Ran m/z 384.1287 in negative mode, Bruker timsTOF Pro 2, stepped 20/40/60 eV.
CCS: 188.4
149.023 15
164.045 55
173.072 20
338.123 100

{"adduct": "[M+HCOO]-", "neutral_mass": "339.1307", "formula": "C15H16F3N5O", "precursor_ion": "C16H17F3N5O3-", "neutral_losses": "CH2O2 (formic acid from the adduct) to 338.123", "name": "3-[1-methyl-3-(trifluoromethyl)-1H-pyrazol-4-yl]-1-[(8S)-5,6,7,8-tetrahydroquinolin-8-yl]urea", "smiles": "Cn1cc(NC(=O)NC2CCCc3cccnc32)c(C(F)(F)F)n1"}
